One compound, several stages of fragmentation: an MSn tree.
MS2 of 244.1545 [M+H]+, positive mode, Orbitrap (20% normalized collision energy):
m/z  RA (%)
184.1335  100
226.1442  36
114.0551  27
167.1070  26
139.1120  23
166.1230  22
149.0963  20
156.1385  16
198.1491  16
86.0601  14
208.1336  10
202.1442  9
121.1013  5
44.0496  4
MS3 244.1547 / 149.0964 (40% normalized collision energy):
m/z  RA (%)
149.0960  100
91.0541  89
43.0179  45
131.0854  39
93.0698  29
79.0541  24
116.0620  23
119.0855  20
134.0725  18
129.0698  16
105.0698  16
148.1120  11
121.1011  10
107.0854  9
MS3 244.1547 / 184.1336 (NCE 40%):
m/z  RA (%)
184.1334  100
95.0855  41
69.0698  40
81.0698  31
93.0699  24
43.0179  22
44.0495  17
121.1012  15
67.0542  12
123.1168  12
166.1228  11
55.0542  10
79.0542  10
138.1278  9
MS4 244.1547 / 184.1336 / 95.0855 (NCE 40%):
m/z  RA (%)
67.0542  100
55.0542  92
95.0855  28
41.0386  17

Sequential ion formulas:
C12H22NO4+, minus C2H9NO3 gives C10H13O+
C12H22NO4+, minus C2H4O2 gives C10H18NO2+, minus C3H7NO2 gives C7H11+
FORMULA	C12H21NO4
SMILES	CC(=O)NC(C)C(=O)CCCCC(C)C(=O)O
